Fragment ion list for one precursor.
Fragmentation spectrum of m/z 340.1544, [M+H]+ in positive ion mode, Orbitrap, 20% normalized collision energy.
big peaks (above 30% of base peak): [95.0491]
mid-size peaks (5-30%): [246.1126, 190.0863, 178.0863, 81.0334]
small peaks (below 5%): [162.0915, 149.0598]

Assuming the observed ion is [M+H]+, M is 340.1544 - 1.0073 = 339.1471 Da.
Entry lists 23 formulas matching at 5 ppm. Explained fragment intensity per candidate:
C20H21NO4 +0.2 ppm, 100%
C15H22ClN5O2 +2.7 ppm, 100%
C17H22FNO5 -3.2 ppm, 100%
C14H22N5O3P +3.2 ppm, 100%
Candidate C20H21NO4 preferred (+0.2 ppm, RDBE 11); candidates such as C15H22ClN5O2 achieve the same coverage only with more heteroatom kinds.
Sub-formulas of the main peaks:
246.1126 C14H16NO3+, loss of C6H6O
190.0863 C11H12NO2+, loss of C9H10O2
178.0863 C10H12NO2+, loss of C10H10O2
95.0491 C6H7O+, loss of C14H15NO3
81.0334 C5H5O+, loss of C15H17NO3
Our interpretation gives N-(furan-2-ylmethyl)-N-[(5-methylfuran-2-yl)methyl]-2-(3-methylphenoxy)acetamide (C20H21NO4): Cc1cccc(OCC(=O)N(Cc2ccco2)Cc2ccc(C)o2)c1
